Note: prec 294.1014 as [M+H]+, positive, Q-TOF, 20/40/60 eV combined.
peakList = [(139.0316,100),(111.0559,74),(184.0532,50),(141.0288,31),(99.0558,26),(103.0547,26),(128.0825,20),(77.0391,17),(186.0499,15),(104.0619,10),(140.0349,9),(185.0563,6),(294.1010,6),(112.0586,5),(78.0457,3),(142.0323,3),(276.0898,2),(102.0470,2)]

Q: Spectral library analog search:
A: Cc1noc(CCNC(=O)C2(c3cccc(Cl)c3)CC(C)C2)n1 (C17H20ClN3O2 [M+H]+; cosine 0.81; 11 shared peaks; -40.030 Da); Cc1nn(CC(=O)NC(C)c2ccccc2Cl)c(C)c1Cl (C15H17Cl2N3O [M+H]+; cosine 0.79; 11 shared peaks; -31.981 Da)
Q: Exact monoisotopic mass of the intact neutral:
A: 293.0931
Q: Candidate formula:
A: C14H16ClN3O2
Q: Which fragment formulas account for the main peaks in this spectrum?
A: 184.0532 C9H11ClNO+, 139.0316 C8H8Cl+, 128.0825 C5H10N3O+, 111.0559 C5H7N2O+, 103.0547 C8H7+, 99.0558 C4H7N2O+, 77.0391 C6H5+
Q: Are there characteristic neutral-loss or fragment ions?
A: 77.0391 = phenyl
Q: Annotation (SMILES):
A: Cc1noc(CCNC(=O)Cc2ccc(C)c(Cl)c2)n1
